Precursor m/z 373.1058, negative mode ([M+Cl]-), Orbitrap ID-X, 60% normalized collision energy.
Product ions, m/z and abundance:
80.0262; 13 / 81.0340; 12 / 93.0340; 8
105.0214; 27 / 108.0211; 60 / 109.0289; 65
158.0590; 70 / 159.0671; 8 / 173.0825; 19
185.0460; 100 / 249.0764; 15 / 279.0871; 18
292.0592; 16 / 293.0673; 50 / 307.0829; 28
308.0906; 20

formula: C18H18N4O3
smiles: CCOc1ccc(C(=O)Nc2cccc(-c3ncn[nH]3)c2)cc1OC
